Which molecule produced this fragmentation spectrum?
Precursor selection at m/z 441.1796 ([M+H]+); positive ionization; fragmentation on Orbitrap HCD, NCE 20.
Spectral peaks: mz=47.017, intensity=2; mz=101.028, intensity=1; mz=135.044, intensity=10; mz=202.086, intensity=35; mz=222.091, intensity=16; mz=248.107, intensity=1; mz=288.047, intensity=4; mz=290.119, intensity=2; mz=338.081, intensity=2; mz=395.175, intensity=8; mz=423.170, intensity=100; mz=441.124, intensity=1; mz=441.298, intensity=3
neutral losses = H2O (water) to 423.170
formula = C27H24N2O4
smiles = COc1ccc(-c2nc(CN3C(=O)C(O)(c4ccc(C)cc4)c4ccccc43)c(C)o2)cc1
